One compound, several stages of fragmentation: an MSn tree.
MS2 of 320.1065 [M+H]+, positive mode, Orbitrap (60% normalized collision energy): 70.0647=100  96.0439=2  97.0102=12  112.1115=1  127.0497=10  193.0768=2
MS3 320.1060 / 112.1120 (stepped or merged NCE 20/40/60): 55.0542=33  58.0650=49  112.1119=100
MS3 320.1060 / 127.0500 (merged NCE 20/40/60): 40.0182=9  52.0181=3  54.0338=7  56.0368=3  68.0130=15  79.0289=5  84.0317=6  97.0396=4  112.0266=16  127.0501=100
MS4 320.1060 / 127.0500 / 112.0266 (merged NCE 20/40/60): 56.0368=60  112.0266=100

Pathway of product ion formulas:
C15H18N3O3S+, minus C10H11NOS gives C5H7N2O2+, minus CH3 gives C4H4N2O2+
Top-ranked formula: C15H17N3O3S. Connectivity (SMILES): COc1nccnc1OC1CCN(C(=O)Cc2ccsc2)C1.
